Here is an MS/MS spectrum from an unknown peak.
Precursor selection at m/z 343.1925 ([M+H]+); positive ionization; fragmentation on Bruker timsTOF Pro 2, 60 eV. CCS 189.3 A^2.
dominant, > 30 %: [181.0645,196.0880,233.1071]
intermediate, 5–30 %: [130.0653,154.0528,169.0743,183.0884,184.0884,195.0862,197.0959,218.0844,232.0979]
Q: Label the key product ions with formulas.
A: 233.1071 C16H13N2+, 232.0979 C16H12N2+, 218.0844 C15H10N2+, 196.0880 C12H10N3+, 184.0884 C11H10N3+, 181.0645 C11H7N3+, 154.0528 C10H6N2+, 130.0653 C9H8N+
Q: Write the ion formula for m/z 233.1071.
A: C16H13N2+
Q: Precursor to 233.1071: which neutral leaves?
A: C6H10N2
Q: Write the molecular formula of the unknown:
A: C22H22N4
Q: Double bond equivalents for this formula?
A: 14
Q: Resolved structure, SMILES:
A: Cc1ccc2ncc(C#N)c(N3CCC(Cc4cccnc4)CC3)c2c1
